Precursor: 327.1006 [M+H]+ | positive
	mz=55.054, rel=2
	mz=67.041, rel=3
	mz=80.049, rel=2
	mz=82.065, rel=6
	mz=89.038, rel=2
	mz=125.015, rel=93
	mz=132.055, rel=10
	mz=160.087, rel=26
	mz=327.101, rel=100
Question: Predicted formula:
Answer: C17H15ClN4O
Question: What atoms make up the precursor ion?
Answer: C17H16ClN4O+
Question: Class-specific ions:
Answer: 125.015 = chlorobenzyl
Question: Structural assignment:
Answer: O=C(NCc1ccc(Cl)cc1)c1ccc2nc(C3CC3)cn2n1
Question: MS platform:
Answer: Orbitrap ID-X
Question: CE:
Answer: merged NCE 20/45/60
